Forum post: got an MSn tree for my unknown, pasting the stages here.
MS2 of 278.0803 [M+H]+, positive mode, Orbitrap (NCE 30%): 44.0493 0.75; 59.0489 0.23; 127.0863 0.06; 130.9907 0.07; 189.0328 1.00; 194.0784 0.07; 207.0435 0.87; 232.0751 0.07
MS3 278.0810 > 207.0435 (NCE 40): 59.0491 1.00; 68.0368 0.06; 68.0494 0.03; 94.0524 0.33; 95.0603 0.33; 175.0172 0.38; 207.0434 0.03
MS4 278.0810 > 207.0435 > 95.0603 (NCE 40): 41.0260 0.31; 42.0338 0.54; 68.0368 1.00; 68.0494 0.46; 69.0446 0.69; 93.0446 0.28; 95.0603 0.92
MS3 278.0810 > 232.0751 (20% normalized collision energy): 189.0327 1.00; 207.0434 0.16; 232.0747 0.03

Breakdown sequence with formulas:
C9H16N3O5S+ -(CH2O2)-> C8H14N3O3S+
Formula: C9H15N3O5S
Smiles: COCCn1cc(S(=O)(=O)N(C)CC(=O)O)cn1
